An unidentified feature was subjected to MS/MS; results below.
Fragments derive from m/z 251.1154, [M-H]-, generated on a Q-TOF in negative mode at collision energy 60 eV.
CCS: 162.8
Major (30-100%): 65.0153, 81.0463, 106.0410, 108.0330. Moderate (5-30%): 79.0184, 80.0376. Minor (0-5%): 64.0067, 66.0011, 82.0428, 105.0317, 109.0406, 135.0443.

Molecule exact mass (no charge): 252.1222
Report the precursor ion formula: C11H15N4O3-
Annotated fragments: 108.0330 C5H4N2O-, 81.0463 C4H5N2-, 65.0153 C3HN2-
What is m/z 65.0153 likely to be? C3HN2-
Going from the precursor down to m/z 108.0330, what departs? C6H11N2O2
Candidate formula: C11H16N4O3
How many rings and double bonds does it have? 6
What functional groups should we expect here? amide, lactam, methoxy, pyrazole
SMILES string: COCCN1CN(C(=O)c2cc(C)n[nH]2)CC1=O
